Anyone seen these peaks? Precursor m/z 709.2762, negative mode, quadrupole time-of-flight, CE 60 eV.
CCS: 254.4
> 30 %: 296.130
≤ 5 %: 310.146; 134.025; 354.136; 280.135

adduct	[2M-H]-
neutral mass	355.1420
formula	C20H21NO5
fragments	296.130 C18H18NO3-
rdbe	11
smiles	CN(C(=O)Cc1ccc2c(c1)CCCO2)c1ccc(OCC(=O)O)cc1
name	2-{4-[2-(3,4-dihydro-2H-1-benzopyran-6-yl)-N-methylacetamido]phenoxy}acetic acid
